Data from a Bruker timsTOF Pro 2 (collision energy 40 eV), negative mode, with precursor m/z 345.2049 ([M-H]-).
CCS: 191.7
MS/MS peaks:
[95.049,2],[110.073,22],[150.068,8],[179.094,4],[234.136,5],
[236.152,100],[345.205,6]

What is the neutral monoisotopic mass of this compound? 346.2117. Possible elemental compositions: C17H26N6O2 (+1.3 ppm), C22H31FS (-2.5 ppm), C19H32F2OS (-5.8 ppm), C25H27F (+7.2 ppm); 28 CHNOPSFCl formulas within 10 ppm. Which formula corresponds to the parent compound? C17H26N6O2. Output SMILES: Cc1cc(NC(=O)CN2CCN(Cc3c(C)noc3C)CC2)n(C)n1. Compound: 2-{4-[(3,5-dimethyl-1,2-oxazol-4-yl)methyl]piperazin-1-yl}-N-(1,3-dimethyl-1H-pyrazol-5-yl)acetamide.
